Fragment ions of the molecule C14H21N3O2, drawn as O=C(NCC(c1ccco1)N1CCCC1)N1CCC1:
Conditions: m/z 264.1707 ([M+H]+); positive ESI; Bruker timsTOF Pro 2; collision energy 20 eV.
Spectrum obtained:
264.1711 (10), 207.1134 (13), 193.0980 (100), 165.1030 (3), 136.0400 (7), 84.0446 (21), 72.0812 (2)
CCS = 159.8
